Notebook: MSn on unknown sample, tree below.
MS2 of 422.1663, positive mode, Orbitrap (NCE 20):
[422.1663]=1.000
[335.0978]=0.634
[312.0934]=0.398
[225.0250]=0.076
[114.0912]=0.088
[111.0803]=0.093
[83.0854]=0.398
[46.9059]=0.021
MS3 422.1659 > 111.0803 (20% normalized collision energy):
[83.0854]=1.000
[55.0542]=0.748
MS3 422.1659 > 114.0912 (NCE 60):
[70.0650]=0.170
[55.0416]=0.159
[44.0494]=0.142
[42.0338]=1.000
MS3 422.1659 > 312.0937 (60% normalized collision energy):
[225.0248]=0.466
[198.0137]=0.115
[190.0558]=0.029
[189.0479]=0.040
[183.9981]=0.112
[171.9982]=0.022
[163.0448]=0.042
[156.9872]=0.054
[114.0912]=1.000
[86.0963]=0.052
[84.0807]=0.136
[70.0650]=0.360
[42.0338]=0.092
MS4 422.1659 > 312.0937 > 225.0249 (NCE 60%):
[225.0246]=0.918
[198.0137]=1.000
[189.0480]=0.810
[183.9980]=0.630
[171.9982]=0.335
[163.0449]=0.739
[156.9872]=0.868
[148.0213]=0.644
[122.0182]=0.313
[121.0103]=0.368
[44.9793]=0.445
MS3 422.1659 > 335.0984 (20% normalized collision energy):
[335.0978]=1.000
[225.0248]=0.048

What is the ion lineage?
C21H29ClN3O2S+ -(C14H18ClN3OS)-> C7H11O+
C21H29ClN3O2S+ -(C15H17ClN2OS)-> C6H12NO+
C21H29ClN3O2S+ -(C7H10O)-> C14H19ClN3OS+ -(C4H9NO)-> C10H10ClN2S+
C21H29ClN3O2S+ -(C4H9NO)-> C17H20ClN2OS+
Ionization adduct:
[M+H]+
Which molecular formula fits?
C21H28ClN3O2S
Predicted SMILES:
Cc1c(Cl)ccc2sc(N(CCN3CCOCC3)C(=O)C3CCCCC3)nc12
